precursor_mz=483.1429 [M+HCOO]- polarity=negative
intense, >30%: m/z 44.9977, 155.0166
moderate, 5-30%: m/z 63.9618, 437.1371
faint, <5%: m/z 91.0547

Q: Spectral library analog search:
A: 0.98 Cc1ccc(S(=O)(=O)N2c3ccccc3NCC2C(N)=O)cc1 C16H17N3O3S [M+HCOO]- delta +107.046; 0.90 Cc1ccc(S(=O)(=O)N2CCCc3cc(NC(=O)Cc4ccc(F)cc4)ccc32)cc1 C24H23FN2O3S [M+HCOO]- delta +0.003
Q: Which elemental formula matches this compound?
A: C22H27ClO7
Q: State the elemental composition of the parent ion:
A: C23H28ClO9-
Q: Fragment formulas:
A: 437.1371 C22H26ClO7-, 91.0547 C7H7-
Q: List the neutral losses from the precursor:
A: CH2O2 (formic acid from the adduct) to 437.1371
Q: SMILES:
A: CCOc1ccc(Cc2cc(C3(OC)OC(CO)C(O)C(O)C3O)ccc2Cl)cc1
Q: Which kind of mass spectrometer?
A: Orbitrap ID-X
Q: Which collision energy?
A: merged NCE 15/20/60
